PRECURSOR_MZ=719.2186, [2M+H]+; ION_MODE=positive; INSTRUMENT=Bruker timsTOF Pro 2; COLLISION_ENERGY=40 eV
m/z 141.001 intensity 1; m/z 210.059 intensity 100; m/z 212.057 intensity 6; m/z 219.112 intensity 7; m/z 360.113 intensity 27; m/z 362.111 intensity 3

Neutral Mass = 359.1052
Formula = C16H17N5O3S
Precursor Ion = C32H35N10O6S2+
Groups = sulfonamide, benzene ring, pyrrolidine, pyrazole
Smiles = Cc1c[nH]nc1-c1noc(C2CCCN2S(=O)(=O)c2ccccc2)n1
